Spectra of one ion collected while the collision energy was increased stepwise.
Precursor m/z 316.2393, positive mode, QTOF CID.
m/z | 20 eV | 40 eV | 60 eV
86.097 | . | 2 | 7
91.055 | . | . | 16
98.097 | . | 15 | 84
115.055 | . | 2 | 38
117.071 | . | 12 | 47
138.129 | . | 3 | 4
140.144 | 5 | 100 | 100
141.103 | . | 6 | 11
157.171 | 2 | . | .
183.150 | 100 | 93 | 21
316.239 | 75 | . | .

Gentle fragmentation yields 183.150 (C10H19N2O+) as the main ion, while stronger fragmentation makes 140.144 (C9H18N+) the main ion.
1. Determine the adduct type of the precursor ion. [M+H]+
2. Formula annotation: C19H29N3O
3. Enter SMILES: CCCN1CCC(CNC(=O)NC2Cc3ccccc3C2)CC1
